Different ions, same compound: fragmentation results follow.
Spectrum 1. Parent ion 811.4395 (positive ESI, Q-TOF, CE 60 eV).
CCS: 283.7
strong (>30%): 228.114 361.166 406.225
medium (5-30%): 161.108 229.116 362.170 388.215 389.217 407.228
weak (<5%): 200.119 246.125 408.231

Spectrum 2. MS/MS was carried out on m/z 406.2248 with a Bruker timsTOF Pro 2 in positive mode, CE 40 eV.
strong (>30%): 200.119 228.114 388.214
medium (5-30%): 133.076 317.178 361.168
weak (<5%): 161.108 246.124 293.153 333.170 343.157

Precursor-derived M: 405.2161 from 811.4395 as [2M+H]+, 405.2175 from 406.2248 as [M+H]+.
Formula:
C23H27N5O2
Product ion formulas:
from the [2M+H]+ precursor, 406.225 C23H28N5O2+; 388.215 C23H26N5O+; 361.166 C21H21N4O2+; 228.114 C13H14N3O+; 161.108 C10H13N2+
Structure, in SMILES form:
CCNC(=O)c1ccc(C)c(NC(=O)c2cc(C)nc3c2nc2n3CCCCC2)c1
